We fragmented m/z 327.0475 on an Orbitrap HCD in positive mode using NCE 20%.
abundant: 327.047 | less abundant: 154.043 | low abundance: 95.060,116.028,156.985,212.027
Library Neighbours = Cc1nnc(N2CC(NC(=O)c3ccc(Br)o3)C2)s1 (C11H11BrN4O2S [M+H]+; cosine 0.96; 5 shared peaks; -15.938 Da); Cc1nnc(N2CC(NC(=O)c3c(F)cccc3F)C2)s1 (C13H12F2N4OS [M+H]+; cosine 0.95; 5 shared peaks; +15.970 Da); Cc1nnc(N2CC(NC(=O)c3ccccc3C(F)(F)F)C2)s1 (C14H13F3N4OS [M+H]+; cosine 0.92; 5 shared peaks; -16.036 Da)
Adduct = [M+H]+
Formula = C13H12ClFN4OS
Groups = amide; benzene ring; aryl fluoride; aryl chloride
Smiles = Cc1nnc(N2CC(NC(=O)c3cc(F)cc(Cl)c3)C2)s1
Name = 3-Chloro-5-fluoro-N-[1-(5-methyl-1,3,4-thiadiazol-2-yl)azetidin-3-yl]benzamide
